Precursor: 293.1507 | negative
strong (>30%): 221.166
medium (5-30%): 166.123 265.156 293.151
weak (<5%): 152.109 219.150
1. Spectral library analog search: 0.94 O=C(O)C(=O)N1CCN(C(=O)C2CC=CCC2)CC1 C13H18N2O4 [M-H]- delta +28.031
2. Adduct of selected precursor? [M-H]-
3. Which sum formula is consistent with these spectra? C15H22N2O4
4. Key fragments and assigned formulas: 265.156 C14H21N2O3-; 221.166 C13H21N2O-; 166.123 C10H16NO-
5. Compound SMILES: O=C(O)C(=O)N1CCN(C(=O)CC2CC3CCC2C3)CC1
6. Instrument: Bruker timsTOF Pro 2
7. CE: 20 eV
8. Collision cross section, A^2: 182.3
